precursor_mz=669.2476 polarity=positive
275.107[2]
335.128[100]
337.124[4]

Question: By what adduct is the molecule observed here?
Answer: [2M+H]+
Question: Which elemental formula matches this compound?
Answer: C16H19ClN4O2
Question: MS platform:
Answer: Bruker timsTOF Pro 2
Question: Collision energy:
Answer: 20/40/60 eV combined
Question: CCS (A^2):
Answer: 250.1
